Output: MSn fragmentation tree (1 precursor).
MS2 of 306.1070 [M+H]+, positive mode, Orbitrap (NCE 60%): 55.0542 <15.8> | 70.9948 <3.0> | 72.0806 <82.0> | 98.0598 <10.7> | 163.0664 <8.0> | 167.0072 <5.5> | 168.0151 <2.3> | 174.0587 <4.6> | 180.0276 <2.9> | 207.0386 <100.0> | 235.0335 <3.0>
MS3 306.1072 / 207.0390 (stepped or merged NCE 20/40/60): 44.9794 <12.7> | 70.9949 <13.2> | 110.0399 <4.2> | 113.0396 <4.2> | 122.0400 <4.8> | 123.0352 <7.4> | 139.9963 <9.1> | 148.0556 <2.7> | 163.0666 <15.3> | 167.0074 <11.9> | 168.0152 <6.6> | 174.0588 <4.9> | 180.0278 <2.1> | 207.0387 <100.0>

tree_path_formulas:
C15H17FN3OS+, minus C5H9NO gives C10H8FN2S+
FORMULA: C15H16FN3OS
SMILES: O=C(Cc1csc(Nc2ccc(F)cc2)n1)N1CCCC1
